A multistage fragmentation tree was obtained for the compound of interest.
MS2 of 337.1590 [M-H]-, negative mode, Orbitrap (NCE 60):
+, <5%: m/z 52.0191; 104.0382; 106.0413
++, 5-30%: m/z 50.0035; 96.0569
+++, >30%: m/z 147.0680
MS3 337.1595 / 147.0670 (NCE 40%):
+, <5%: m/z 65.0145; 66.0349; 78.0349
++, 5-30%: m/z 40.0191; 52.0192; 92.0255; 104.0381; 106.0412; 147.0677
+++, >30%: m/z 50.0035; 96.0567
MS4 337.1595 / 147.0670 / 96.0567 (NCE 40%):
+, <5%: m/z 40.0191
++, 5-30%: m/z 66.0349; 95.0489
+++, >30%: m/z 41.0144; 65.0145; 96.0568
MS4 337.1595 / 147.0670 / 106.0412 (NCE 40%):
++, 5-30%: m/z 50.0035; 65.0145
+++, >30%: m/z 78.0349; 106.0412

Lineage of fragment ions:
C15H19F2N6O-, minus C8H12F2N2O gives C7H7N4-, minus C3HN gives C4H6N3-
C15H19F2N6O-, minus C8H12F2N2O gives C7H7N4-, minus C2H3N gives C5H4N3-
Q: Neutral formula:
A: C15H20F2N6O
Q: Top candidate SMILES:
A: Cc1cc2nccc(NC(=O)NC3CCN(CC(F)F)CC3)n2n1
